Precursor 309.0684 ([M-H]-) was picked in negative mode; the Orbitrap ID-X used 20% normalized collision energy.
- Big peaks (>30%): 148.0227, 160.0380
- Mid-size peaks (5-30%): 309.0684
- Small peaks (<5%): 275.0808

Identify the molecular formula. C15H13F3N2S. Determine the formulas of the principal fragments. 160.0380 C7H5F3N-; 148.0227 C8H6NS-. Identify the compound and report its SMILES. FC(F)(F)c1cccc(NC(=S)NCc2ccccc2)c1.
